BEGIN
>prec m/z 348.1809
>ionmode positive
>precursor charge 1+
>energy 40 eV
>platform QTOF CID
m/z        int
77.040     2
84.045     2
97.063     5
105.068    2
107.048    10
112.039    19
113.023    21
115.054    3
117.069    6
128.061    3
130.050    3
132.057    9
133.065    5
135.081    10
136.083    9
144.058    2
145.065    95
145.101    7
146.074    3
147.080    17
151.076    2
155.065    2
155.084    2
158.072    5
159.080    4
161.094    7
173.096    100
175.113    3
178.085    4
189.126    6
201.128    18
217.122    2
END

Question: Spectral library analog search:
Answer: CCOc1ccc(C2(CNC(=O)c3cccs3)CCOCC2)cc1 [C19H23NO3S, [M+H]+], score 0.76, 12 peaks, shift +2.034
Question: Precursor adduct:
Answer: [M+H]+
Question: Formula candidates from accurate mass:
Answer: C10H27F2N7S2 (-0.3 ppm), C12H25N7O3S (-1.0 ppm), C19H25NO5 (+1.0 ppm), C9H24ClF2N9O (-7.0 ppm), C16H29NO5S (-8.7 ppm); 41 CHNOPSFCl formulas within 10 ppm
Question: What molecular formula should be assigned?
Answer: C19H25NO5
Question: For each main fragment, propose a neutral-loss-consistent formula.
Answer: 201.128 C14H17O+; 173.096 C12H13O+; 147.080 C10H11O+; 145.065 C10H9O+; 135.081 C9H11O+; 113.023 C5H5O3+; 112.039 C5H6NO2+; 107.048 C7H7O+
Question: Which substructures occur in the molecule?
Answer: carboxylic acid; amide; benzene ring
Question: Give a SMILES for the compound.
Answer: CCOc1ccc(C2(CNC(=O)C3CC3C(=O)O)CCOCC2)cc1
